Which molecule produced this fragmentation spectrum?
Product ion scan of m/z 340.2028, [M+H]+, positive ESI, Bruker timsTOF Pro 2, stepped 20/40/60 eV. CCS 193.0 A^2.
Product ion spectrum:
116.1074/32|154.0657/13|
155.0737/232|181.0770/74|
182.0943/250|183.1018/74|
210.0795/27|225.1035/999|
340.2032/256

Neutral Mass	339.1947
Precursor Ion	C20H26N3O2+
Fragments	225.1035 C14H13N2O+, 181.0770 C12H9N2+, 155.0737 C11H9N+
Formula	C20H25N3O2
Rdbe	10
Groups	alcohol; urea; benzene ring; pyridine
Smiles	c1cc(C(C)NC(=O)N(C)CC2(CO)CC2)ccc1-c1ccncc1
